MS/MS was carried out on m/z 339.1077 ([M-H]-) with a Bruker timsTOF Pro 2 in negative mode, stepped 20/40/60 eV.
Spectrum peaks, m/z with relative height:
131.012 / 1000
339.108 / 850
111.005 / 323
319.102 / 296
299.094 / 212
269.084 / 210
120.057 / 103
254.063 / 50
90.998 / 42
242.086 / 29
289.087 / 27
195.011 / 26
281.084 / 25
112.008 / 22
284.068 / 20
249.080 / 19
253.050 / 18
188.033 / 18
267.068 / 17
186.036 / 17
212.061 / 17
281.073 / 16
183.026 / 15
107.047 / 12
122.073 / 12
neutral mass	340.1147
precursor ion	C15H14F3N4O2-
fragments	319.102 C15H13F2N4O2-, 299.094 C15H12FN4O2-, 269.084 C14H10FN4O-, 131.012 C6H2F3-, 111.005 C6HF2-, 90.998 C6F-
neutral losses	FH (hydrogen fluoride) to 319.102
formula	C15H15F3N4O2
rdbe	9
groups	amide; benzene ring; aryl fluoride
smiles	c1(C(=O)N(C)CC2OCCC2c2ncn[nH]2)ccc(F)c(F)c1F
